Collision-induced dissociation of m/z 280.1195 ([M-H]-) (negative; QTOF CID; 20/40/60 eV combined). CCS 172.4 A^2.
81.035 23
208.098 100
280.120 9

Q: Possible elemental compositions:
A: C14H19NO5 (+1.6 ppm), C8H20N5O4P (+5.3 ppm), C15H20FNOS (+6.4 ppm); 15 CHNOPSFCl formulas within 10 ppm
Q: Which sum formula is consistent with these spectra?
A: C14H19NO5
Q: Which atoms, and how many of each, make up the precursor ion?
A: C14H18NO5-
Q: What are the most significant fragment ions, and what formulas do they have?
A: 208.098 C11H14NO3-; 81.035 C5H5O-
Q: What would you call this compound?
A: 3-[1-(5-methylfuran-2-yl)-N-[(oxolan-2-yl)methyl]formamido]propanoic acid
Q: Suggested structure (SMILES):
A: Cc1ccc(C(=O)N(CCC(=O)O)CC2CCCO2)o1
